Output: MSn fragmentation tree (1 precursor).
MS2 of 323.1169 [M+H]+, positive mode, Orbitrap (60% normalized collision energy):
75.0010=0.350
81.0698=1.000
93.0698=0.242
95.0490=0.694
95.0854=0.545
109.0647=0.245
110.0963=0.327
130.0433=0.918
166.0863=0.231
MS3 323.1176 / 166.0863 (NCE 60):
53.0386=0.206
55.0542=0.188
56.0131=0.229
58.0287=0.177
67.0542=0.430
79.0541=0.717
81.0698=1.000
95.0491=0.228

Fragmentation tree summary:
C14H19N4O3S+, minus C5H7N3OS gives C9H12NO2+
- Chemical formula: C14H18N4O3S
- SMILES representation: CCc1nnc(NC(=O)CN2C(=O)C3CCCCC3C2=O)s1
